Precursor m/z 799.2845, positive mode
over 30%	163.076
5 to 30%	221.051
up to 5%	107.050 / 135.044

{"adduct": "[2M+H]+", "formula": "C21H19F2N3O3", "smiles": "Cc1cc(C(=O)NCc2ccc3c(c2)OCCCO3)nn1-c1c(F)cccc1F", "instrument": "Bruker timsTOF Pro 2", "collision_energy": "60 eV", "ccs": "280.6"}
